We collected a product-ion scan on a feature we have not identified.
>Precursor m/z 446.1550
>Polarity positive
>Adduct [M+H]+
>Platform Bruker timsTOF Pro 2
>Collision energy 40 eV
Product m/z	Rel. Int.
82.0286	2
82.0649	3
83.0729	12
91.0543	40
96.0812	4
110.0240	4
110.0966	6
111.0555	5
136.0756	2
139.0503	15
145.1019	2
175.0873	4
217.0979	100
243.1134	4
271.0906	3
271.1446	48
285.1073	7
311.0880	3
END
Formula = C22H24FN3O4S
Smiles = O=S(=O)(NC1CCN(C2CC(=O)N(Cc3ccccc3)C2=O)CC1)c1ccc(F)cc1
